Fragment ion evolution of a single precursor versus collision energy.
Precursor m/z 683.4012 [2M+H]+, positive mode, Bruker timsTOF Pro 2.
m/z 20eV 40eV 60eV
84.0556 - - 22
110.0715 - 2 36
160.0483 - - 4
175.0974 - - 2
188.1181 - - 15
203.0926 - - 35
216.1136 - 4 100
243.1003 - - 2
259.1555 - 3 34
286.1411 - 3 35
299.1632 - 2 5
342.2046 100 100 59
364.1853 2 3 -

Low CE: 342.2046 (C17H24N7O+) most intense. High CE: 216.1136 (C12H14N3O+) most intense.
Fragments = 342.2046 C17H24N7O+, 286.1411 C13H16N7O+, 259.1555 C14H19N4O+, 216.1136 C12H14N3O+, 203.0926 C10H11N4O+, 188.1181 C11H14N3+, 110.0715 C5H8N3+, 84.0556 C3H6N3+
Formula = C17H23N7O
Smiles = CCC(C)n1ncc2c(C(=O)NC(C)c3nncn3C)cc(C)nc21
Name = 1-(butan-2-yl)-6-methyl-N-[1-(4-methyl-4H-1,2,4-triazol-3-yl)ethyl]-1H-pyrazolo[3,4-b]pyridine-4-carboxamide
